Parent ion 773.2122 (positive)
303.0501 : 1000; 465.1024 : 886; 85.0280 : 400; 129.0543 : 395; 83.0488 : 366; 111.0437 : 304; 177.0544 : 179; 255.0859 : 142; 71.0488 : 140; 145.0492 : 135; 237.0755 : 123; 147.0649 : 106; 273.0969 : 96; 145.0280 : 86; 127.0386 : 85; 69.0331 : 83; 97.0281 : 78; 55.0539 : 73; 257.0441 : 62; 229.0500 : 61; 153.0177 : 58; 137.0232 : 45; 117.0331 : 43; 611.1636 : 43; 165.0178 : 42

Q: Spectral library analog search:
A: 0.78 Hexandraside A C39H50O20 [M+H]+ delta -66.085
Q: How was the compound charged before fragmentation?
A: [M+H]+
Q: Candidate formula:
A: C33H40O21
Q: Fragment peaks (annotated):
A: 465.1024 C21H21O12+, 303.0501 C15H11O7+, 129.0543 C6H9O3+, 85.0280 C4H5O2+, 83.0488 C5H7O+
Q: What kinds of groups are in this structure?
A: phenol, alcohol, glycoside, benzene ring
Q: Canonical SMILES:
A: CC1OC(Oc2c(-c3ccc(O)c(O)c3)oc3cc(OC4OC(CO)C(O)C(O)C4O)cc(O)c3c2=O)C(O)C(O)C1OC1OC(CO)C(O)C(O)C1O
Q: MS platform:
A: Orbitrap ID-X
Q: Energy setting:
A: stepped or merged NCE 15/20/60
